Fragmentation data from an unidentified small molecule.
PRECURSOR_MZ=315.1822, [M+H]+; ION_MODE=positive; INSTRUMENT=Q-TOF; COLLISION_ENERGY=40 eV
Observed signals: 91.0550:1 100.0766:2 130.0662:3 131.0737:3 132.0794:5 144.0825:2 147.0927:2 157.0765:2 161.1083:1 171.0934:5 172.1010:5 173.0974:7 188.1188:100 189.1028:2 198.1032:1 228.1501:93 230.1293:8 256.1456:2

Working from [M+H]+: M = 315.1822 - 1.0073 = 314.1749 Da.
The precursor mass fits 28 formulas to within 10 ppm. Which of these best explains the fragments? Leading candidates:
C8H24FN8O2P +1.7 ppm, 92%
C17H22N4O2 +2.1 ppm, 98%
C10H19FN10O +7.0 ppm, 97%
C12H20F2N8 -9.5 ppm, 87%
Formula C17H22N4O2 matches the most product ion signal (+2.1 ppm, 9 rings plus double bonds).
Consistent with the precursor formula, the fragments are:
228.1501 C14H18N3+, loss of C3H5NO2
188.1188 C11H14N3+, loss of C6H9NO2
172.1010 C11H12N2+, loss of C6H11N2O2
171.0934 C11H11N2+, loss of C6H12N2O2
Each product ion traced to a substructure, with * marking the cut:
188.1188 *Nc1cc(-c2ccccc2C)nn1C
172.1010 *c1cc(-c2ccccc2C)nn1C
171.0934 *c1cc(-c2ccccc2C)nn1C
We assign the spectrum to 2-acetamido-2-methyl-N-[1-methyl-3-(2-methylphenyl)-1H-pyrazol-5-yl]propanamide, formula C17H22N4O2, SMILES CC(=O)NC(C)(C)C(=O)Nc1cc(-c2ccccc2C)nn1C.
